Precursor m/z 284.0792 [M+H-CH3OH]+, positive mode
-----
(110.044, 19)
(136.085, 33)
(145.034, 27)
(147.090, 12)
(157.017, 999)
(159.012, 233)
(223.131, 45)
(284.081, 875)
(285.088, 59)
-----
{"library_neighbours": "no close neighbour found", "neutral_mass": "315.0986", "formula": "C13H18ClN3O4", "fragments": "157.017 C6H6ClN2O+, 136.085 C7H10N3+", "groups": "carboxylic acid; amide; methoxy; pyrrolidine; pyrazole; aryl chloride", "smiles": "COCC1(C(=O)O)CCCN1C(=O)c1nn(C)c(C)c1Cl", "instrument": "Bruker timsTOF Pro 2", "collision_energy": "20/40/60 eV combined", "ccs": "160.2"}
